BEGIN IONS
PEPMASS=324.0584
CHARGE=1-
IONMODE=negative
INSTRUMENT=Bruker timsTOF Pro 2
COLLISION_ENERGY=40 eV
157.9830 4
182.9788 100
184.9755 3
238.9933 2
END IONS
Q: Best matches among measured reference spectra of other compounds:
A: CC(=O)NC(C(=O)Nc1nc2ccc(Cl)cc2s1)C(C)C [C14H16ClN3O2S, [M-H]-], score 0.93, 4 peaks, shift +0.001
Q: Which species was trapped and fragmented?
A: [M-H]-
Q: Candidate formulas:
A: C14H16ClN3O2S (+1.5 ppm), C8H11F3N7O2P (-2.2 ppm), C13H21Cl2NO2S (-4.1 ppm), C12H7N9O3 (-4.6 ppm), C9H16ClF4N3OS (+5.5 ppm); 80 CHNOPSFCl formulas within 10 ppm
Q: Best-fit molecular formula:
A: C14H16ClN3O2S
Q: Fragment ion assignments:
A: 182.9788 C7H4ClN2S-
Q: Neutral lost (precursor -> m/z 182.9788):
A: C7H11NO2
Q: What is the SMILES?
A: CC(=O)NC(C(=O)Nc1nc2cc(Cl)ccc2s1)C(C)C
